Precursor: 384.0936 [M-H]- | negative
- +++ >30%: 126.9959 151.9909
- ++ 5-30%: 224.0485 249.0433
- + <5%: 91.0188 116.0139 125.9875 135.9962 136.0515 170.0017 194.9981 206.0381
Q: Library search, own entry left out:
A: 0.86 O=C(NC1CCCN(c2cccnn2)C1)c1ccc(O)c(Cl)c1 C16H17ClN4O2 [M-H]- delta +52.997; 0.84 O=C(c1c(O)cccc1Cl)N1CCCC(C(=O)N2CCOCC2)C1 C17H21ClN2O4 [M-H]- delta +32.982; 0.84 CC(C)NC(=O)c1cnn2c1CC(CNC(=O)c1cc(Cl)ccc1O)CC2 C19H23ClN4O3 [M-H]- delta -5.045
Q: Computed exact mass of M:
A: 385.1005
Q: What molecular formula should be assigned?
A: C17H18ClF2N3O3
Q: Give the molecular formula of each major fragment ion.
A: 224.0485 C11H11ClNO2-, 170.0017 C7H5ClNO2-, 151.9909 C7H3ClNO-
Q: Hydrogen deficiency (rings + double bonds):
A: 9
Q: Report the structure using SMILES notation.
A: o1nc(C2CC2)nc1C(NC(=O)c1cc(Cl)ccc1OC(F)F)C(C)C
Q: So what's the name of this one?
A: 5-chloro-N-[1-(3-cyclopropyl-1,2,4-oxadiazol-5-yl)-2-methylpropyl]-2-(difluoromethoxy)benzamide
Q: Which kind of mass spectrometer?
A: Bruker timsTOF Pro 2
Q: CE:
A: 60 eV
Q: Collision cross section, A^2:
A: 188.1
